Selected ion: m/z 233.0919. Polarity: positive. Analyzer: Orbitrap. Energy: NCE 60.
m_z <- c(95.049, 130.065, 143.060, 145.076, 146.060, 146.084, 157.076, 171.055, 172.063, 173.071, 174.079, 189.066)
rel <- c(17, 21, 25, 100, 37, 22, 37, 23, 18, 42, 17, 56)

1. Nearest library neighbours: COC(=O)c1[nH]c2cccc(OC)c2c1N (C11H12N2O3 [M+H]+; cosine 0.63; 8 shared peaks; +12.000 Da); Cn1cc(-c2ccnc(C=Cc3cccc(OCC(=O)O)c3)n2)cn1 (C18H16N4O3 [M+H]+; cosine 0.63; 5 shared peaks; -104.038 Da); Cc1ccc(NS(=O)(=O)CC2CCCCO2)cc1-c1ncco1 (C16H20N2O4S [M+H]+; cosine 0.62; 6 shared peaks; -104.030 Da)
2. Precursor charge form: [M+H]+
3. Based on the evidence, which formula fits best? C12H12N2O3
4. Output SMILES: COc1ccccc1-n1ncc(C(=O)O)c1C
